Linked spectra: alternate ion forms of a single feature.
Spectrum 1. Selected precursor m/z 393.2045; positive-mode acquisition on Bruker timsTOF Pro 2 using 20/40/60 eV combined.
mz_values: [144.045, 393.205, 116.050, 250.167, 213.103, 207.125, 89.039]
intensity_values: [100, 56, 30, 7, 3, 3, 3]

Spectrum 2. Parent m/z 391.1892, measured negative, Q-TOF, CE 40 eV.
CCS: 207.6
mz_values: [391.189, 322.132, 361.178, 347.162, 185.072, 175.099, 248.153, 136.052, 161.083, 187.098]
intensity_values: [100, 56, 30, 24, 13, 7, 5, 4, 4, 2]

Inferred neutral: 392.1972 from 393.2045 as [M+H]+, 392.1965 from 391.1892 as [M-H]-
Q: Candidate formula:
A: C21H24N6O2
Q: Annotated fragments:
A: from the [M-H]- precursor, 361.178 C20H21N6O-, 347.162 C19H19N6O-, 322.132 C17H16N5O2-, 185.072 C11H9N2O-, 175.099 C9H11N4-
Q: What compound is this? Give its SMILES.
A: O=C(c1ccc2cc[nH]c2c1)N1CCN(c2cc(N3CCOCC3)ncn2)CC1
